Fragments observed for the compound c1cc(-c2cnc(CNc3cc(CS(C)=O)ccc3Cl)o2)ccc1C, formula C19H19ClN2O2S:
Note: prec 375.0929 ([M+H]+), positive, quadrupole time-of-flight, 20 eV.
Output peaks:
   ProductMz          int   assignment
     172.077          100    C11H10NO+
     311.095           13 C18H16ClN2O+
     275.119            9
     117.071            8
     375.094            6 C19H20ClN2O2S+
     293.084            3  C18H14ClN2+
CCS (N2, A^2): 186.1
